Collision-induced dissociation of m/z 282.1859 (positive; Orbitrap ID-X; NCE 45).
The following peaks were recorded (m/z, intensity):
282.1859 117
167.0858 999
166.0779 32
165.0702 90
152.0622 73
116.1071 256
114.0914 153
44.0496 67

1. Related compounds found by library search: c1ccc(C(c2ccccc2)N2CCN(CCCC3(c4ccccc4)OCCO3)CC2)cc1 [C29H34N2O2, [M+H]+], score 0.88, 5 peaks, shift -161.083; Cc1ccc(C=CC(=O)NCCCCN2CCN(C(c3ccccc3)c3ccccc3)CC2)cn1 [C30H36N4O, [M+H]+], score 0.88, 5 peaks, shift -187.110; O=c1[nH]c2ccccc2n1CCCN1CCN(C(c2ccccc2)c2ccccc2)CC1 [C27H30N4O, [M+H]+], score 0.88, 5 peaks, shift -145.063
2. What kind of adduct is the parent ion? [M+H]+
3. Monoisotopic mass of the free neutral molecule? 281.1780
4. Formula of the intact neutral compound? C19H23NO
5. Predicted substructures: tertiary amine, benzene ring, piperidine
6. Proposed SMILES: O(C1CCN(C)CC1)C(c1ccccc1)c1ccccc1
7. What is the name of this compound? diphenylpyraline
